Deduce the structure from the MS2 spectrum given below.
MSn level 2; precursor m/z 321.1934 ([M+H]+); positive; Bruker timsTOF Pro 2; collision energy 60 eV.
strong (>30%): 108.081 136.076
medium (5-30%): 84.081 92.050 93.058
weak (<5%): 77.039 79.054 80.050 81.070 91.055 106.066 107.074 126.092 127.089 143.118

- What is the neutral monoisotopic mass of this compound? 320.1848
- Which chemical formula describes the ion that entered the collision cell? C16H25N4O3+
- What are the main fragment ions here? 136.076 C8H10NO+, 108.081 C7H10N+, 93.058 C6H7N+, 92.050 C6H6N+, 84.081 C5H10N+
- Suggest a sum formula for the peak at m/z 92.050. C6H6N+
- For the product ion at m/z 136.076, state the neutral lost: C8H15N3O2
- Motif-indicating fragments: 84.081 = tetrahydropyridinium (piperidine type)
- Suggest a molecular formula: C16H24N4O3
- Rings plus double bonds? 7
- Can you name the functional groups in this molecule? amide; urea; pyridine; piperidine
- In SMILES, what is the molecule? c1(CNC(=O)N2CCCC(NC(C)=O)C2)c(C)cc(C)[nH]c1=O
- Common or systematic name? N-[(4,6-dimethyl-2-oxo-1,2-dihydropyridin-3-yl)methyl]-3-acetamidopiperidine-1-carboxamide
